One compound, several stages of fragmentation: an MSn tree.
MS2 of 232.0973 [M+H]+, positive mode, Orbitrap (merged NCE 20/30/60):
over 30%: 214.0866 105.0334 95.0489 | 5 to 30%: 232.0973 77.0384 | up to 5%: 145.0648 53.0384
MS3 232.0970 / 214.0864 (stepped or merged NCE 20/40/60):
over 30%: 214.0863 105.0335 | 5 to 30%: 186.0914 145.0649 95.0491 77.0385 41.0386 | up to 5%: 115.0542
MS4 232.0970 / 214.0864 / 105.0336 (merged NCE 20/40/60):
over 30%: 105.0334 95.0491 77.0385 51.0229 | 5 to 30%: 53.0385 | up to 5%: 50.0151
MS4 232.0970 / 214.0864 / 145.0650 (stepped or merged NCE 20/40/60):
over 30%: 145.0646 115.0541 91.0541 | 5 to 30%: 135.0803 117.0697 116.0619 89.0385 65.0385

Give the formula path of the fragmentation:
C13H14NO3+, minus H2O gives C13H12NO2+, minus C6H7NO gives C7H5O+
C13H14NO3+, minus H2O gives C13H12NO2+, minus C3H3NO gives C10H9O+
Anyone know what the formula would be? C13H13NO3
Canonical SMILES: O=C(c1ccccc1)N1CC2CC1(C(=O)O)C2
